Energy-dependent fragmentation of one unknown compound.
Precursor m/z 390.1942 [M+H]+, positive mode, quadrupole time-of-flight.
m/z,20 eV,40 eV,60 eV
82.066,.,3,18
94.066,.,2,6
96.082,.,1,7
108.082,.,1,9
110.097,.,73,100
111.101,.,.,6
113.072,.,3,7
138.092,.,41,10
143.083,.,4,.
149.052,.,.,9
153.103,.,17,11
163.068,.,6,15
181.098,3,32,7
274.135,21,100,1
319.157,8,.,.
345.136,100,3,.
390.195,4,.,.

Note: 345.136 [C17H18FN4O3+] is the top peak at low CE, replaced by 110.097 [C7H12N+] once the energy is high.
Assigned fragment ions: 345.136 C17H18FN4O3+, 274.135 C15H17FN3O+, 163.068 C9H8FN2+, 110.097 C7H12N+, 82.066 C5H8N+. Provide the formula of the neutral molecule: C19H24FN5O3. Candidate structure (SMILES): CCNC(=O)NC(=O)C(C)N1CCCC(c2nc(-c3ccc(F)cc3)no2)C1.
